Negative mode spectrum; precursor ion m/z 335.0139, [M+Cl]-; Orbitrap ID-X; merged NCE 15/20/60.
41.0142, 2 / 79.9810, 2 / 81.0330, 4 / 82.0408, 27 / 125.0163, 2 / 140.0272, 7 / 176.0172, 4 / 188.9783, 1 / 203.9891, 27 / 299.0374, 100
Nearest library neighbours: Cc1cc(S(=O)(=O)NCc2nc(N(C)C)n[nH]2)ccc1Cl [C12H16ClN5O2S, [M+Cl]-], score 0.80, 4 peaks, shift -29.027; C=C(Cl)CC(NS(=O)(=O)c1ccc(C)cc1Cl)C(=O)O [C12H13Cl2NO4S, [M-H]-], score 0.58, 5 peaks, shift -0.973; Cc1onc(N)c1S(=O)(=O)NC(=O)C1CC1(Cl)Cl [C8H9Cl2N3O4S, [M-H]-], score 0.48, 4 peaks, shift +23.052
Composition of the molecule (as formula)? C11H13ClN4O2S
Determine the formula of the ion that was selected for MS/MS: C11H13Cl2N4O2S-
Detected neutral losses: ClH (hydrogen chloride) to 299.0374
Connectivity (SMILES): Cc1ccc(Cl)cc1S(=O)(=O)NCCc1ncn[nH]1
